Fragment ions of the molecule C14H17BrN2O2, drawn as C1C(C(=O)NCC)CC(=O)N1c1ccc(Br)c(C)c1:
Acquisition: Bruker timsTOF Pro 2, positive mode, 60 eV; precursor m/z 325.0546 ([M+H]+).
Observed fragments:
89.0386 17 "C7H5+"
90.0468 36 "C7H6+"
91.0548 48 "C7H7+"
104.0503 4 "C7H6N+"
118.0656 100 "C8H8N+"
119.0735 91 "C8H9N+"
130.0663 4 "C9H8N+"
144.0814 7 "C10H10N+"
168.9650 15 "C7H6Br+"
197.9920 50 "C8H9BrN+"
